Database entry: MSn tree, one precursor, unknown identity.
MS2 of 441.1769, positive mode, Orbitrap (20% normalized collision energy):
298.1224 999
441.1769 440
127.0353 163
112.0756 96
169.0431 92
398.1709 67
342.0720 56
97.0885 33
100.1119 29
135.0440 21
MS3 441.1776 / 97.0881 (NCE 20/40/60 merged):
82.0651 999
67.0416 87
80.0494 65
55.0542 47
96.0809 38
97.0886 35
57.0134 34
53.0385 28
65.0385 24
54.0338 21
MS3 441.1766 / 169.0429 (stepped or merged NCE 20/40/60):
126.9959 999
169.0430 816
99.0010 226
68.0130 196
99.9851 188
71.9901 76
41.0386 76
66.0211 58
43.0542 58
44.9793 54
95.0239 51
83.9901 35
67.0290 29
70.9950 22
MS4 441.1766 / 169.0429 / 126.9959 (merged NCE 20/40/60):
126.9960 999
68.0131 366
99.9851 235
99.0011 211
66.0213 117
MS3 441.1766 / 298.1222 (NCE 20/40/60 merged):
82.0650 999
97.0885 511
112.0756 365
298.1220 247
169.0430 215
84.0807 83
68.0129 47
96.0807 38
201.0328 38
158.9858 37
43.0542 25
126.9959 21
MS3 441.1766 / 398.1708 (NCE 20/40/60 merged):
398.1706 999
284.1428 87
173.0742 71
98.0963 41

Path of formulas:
C20H27F2N4O3S+, minus C14H16F2N3O3S gives C6H11N+
C20H27F2N4O3S+, minus C7H7F2N gives C13H20N3O3S+
C20H27F2N4O3S+, minus CHNO gives C19H26F2N3O2S+
Adduct:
[M+H]+
What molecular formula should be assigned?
C20H26F2N4O3S
Name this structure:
N-[(2,4-DIFLUOROPHENYL)METHYL]-3-[(4-METHYLPIPERIDIN-1-YL)SULFONYL]-1-PROPYL-1H-PYRAZOLE-4-CARBOXAMIDE
Molecular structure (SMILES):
CCCn1cc(C(=O)NCc2ccc(F)cc2F)c(S(=O)(=O)N2CCC(C)CC2)n1
